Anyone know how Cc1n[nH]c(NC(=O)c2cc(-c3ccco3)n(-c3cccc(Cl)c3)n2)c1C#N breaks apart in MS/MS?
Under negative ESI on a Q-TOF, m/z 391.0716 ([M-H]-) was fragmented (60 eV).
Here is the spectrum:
large [over 30%]: m/z 147.032 [C6H3N4O-]
medium [5 to 30%]: m/z 175.007 [C9H4ClN2-]; 176.027; 126.012
small [up to 5%]: m/z 188.027; 216.022; 150.012; 243.033 [C13H8ClN2O-]; 90.035
